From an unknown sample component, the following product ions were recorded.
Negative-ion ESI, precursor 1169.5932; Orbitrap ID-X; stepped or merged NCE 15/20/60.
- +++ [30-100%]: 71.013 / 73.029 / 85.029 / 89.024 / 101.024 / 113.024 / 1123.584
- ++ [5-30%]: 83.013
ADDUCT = [M+HCOO]-
FORMULA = C54H92O24
SMILES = C1(O)C(O)C(CO)OC(OCC2OC(OC3CCC4C(=CCC5C4(C)C(O)CC4(C)C(C(C)CCC(OC6OC(COC7OC(CO)C(O)C(O)C7O)C(O)C(O)C6O)C(C)(C)O)CCC54C)C3(C)C)C(O)C(O)C2O)C1O
NAME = Mogroside IV-A
